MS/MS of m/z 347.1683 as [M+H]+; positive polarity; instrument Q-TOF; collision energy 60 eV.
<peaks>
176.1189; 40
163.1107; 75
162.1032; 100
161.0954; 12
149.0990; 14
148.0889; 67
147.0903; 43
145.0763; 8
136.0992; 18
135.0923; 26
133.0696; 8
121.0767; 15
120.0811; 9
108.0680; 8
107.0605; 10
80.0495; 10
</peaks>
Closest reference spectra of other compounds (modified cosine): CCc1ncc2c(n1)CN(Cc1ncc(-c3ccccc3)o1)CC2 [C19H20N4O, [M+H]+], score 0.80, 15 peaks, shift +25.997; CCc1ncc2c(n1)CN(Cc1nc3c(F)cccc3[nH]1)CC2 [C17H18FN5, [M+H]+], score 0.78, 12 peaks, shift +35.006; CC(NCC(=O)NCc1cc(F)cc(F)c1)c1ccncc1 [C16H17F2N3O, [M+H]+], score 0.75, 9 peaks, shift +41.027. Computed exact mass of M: 346.1605. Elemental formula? C18H20F2N4O. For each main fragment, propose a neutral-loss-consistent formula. 147.0903 C9H11N2+; 145.0763 C9H9N2+; 136.0992 C8H12N2+; 120.0811 C8H10N+; 108.0680 C6H8N2+; 107.0605 C6H7N2+; 80.0495 C5H6N+. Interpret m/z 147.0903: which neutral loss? C9H10F2N2O. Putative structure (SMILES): CCc1ncc2c(n1)CN(CC(=O)NCc1cc(F)cc(F)c1)CC2.
